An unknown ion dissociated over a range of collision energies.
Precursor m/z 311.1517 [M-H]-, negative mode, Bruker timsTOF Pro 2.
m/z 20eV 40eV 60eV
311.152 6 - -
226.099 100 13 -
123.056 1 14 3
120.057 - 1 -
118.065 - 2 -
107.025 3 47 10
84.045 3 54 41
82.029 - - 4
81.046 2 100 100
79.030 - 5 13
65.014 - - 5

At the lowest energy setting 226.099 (C13H12N3O-) is the base peak; at the highest, 81.046 (C4H5N2-) is.
Question: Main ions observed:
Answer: 226.099 C13H12N3O-, 123.056 C6H7N2O-, 107.025 C5H3N2O-, 84.045 C4H6NO-, 81.046 C4H5N2-, 79.030 C4H3N2-
Question: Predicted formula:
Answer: C17H20N4O2
Question: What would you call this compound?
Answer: N-[2-(2-oxopyrrolidin-1-yl)-1-phenylethyl]-2-(1H-pyrazol-5-yl)acetamide
Question: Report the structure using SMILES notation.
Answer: O=C(Cc1ccn[nH]1)NC(CN1CCCC1=O)c1ccccc1
